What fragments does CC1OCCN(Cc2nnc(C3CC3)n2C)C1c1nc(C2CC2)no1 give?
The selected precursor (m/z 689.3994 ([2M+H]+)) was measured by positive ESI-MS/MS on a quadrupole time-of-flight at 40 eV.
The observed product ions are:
MZ=112.0764|INT=0.036 "C6H10NO+"
MZ=136.0874|INT=0.057 "C7H10N3+"
MZ=222.1240|INT=0.033 "C11H16N3O2+"
MZ=235.1560|INT=0.382 "C12H19N4O+"
MZ=345.2040|INT=1.000 "C17H25N6O2+"
CCS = 255.3
